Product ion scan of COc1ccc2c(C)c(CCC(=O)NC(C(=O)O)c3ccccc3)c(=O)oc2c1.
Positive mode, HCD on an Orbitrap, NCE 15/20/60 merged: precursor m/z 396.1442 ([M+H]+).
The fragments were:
mass	int	annotation
175.0755	4	C11H11O2+
203.0703	96	C12H11O3+
217.0861	11	C13H13O3+
245.0809	100	C14H13O4+
396.1448	4	C22H22NO6+
